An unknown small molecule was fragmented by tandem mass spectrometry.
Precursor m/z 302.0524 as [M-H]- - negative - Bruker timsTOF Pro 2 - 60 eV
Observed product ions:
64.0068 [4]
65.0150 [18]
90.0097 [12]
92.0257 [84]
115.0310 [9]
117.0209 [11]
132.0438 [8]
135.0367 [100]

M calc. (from [M-H]-): 302.0524 + 1.0073 = 303.0597 Da
My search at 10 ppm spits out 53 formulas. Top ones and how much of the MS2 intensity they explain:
C13H10FN5OS +2.2 ppm, 100%
C8H5F4N9 -2.4 ppm, 100%
C10H8F3N5O3 +5.8 ppm, 100%
C8H5F4N9 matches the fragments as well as C13H10FN5OS; still, the formula is C13H10FN5OS (+2.2 ppm, RDBE 11).
Fragment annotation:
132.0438 C8H6NO-, loss of C5H3FN4S
117.0209 C5HN4-, loss of C8H8FNOS
92.0257 C4H2N3-, loss of C9H7FN2OS
90.0097 C4N3-, loss of C9H9FN2OS
Answer: 2-[(4-amino-5-cyanopyrimidin-2-yl)sulfanyl]-N-(4-fluorophenyl)acetamide; C13H10FN5OS; Nc1nc(SCC(=O)Nc2ccc(F)cc2)ncc1C#N
